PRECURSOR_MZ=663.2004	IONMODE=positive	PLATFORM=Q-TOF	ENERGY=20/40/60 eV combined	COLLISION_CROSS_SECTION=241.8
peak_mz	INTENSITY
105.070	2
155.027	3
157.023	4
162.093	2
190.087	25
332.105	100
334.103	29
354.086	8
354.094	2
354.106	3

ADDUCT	[2M+H]+
FORMULA	C18H18ClNO3
PRECURSOR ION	C36H37Cl2N2O6+
FRAGMENTS	332.105 C18H19ClNO3+, 190.087 C11H12NO2+, 155.027 C8H8ClO+
NAME	4-[(2-chloro-3-methoxyphenyl)methyl]-4-azatricyclo[5.2.2.0,2,6]undec-8-ene-3,5-dione
SMILES	COc1cccc(CN2C(=O)C3C4C=CC(CC4)C3C2=O)c1Cl
